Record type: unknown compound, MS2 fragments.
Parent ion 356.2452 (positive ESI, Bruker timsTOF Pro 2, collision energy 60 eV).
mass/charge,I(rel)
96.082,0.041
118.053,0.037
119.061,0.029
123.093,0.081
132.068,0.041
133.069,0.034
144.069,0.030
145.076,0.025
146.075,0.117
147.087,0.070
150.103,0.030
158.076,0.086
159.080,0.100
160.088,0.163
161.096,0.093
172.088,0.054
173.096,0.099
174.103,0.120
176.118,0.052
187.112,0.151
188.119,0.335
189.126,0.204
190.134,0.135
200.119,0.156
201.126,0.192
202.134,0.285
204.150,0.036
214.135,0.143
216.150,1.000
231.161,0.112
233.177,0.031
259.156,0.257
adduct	[M+H]+
formula	C20H29N5O
groups	aniline nitrogen, urea, piperidine, pyrrolidine, pyrimidine
smiles	O=C(NC1CC=CCC1)N1CCC(c2nccc(N3CCCC3)n2)CC1
